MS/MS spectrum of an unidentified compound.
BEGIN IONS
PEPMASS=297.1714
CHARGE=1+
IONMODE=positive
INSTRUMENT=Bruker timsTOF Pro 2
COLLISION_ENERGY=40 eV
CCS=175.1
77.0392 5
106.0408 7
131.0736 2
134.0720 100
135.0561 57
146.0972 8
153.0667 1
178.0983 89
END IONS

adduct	[M+H]+
formula	C17H20N4O
smiles	O=C(NCCN1CCc2ccccc21)c1cc(C2CC2)[nH]n1
